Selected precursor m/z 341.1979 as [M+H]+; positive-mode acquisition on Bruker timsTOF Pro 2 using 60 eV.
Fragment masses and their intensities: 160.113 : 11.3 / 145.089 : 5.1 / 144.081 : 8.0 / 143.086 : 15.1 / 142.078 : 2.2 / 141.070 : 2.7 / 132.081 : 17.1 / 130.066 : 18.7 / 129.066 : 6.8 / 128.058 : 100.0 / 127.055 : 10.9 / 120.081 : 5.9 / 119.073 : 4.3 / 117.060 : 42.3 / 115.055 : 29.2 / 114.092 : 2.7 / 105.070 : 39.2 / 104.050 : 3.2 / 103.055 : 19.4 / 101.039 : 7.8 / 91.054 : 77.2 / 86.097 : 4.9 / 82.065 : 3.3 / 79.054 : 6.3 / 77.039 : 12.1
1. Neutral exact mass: 340.1899
2. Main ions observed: 115.055 C9H7+; 105.070 C8H9+; 91.054 C7H7+
3. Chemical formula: C19H24N4O2
4. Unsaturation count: 10
5. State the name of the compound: 2-(4-cyclopropyl-1H-1,2,3-triazol-1-yl)-1-(5,5-dimethyl-2-phenylmorpholin-4-yl)ethan-1-one
6. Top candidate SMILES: CC1(C)COC(c2ccccc2)CN1C(=O)Cn1cc(C2CC2)nn1
